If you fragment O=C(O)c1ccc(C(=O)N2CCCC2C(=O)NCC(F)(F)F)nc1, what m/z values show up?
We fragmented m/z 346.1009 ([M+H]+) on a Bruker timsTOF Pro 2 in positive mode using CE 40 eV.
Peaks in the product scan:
	122.024 100
	150.019 53 <C7H4NO3+>
	219.077 39 <C11H11N2O3+>
	140.035 10
	168.030 5
